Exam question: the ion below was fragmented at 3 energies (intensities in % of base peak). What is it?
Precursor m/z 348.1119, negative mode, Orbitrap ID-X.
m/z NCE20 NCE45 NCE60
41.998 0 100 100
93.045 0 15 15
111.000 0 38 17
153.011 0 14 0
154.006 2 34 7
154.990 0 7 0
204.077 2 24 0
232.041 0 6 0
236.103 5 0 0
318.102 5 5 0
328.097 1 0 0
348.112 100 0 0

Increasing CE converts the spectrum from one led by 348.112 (C17H19ClN3O3-) to one led by 41.998 (CNO-).
Which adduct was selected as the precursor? [M-H]-. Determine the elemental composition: C17H20ClN3O3. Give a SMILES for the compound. COCCn1cc(C2OCCC2NC(=O)c2ccc(Cl)cc2)cn1.
